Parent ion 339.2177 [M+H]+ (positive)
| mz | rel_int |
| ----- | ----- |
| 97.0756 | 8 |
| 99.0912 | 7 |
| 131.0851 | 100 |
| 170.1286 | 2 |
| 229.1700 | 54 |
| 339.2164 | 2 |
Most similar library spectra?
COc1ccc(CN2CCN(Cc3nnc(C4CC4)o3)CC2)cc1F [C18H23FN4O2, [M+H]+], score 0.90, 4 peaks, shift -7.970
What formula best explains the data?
C20H26N4O
Product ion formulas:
229.1700 C15H21N2+; 131.0851 C10H11+; 97.0756 C5H9N2+
Substructure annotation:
tertiary amine; benzene ring; piperazine
Proposed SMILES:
CC(=Cc1ccccc1)CN1CCN(C)C(c2nc(C3CC3)no2)C1
Instrument:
Orbitrap ID-X
CE:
NCE 20
